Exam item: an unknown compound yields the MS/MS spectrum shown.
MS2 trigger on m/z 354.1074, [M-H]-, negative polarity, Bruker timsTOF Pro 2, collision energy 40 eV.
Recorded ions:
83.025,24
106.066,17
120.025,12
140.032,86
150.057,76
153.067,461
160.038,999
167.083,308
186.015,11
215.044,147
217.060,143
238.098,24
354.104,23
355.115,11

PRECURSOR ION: C16H15F3N3O3-
FORMULA: C16H16F3N3O3
GROUPS: amide, imide, urea, benzene ring, trifluoromethyl
SMILES: O=C(CN1C(=O)NC2(CCCC2)C1=O)Nc1ccccc1C(F)(F)F
